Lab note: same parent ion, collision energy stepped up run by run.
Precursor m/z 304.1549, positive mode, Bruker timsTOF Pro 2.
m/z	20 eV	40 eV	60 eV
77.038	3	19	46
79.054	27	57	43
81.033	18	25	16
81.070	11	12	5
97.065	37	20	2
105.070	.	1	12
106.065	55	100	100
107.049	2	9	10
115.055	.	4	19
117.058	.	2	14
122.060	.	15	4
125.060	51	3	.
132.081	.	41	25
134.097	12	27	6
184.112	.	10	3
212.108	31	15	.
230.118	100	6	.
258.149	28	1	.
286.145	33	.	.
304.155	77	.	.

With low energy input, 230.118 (C14H16NO2+) is the prominent product ion; with high energy input, 106.065 (C7H8N+) is.
Adduct: [M+H]+
Determine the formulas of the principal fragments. 286.145 C17H20NO3+; 258.149 C16H20NO2+; 230.118 C14H16NO2+; 212.108 C14H14NO+; 134.097 C9H12N+; 132.081 C9H10N+; 125.060 C7H9O2+; 122.060 C7H8NO+
Formula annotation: C17H21NO4
Resolved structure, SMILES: CC(Cc1ccc(NC(=O)C2CC3CCC2O3)cc1)C(=O)O
